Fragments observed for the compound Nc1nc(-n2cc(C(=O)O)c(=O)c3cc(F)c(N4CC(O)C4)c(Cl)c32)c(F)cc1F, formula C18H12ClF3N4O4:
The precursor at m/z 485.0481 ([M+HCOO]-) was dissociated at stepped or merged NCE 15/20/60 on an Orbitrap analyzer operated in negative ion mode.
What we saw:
strong (>30%): 213.0462 268.0317 293.0122 339.0681 403.0640 [C18H10F3N4O4-] 439.0406 [C18H11ClF3N4O4-]
medium (5-30%): 383.0580 419.0343
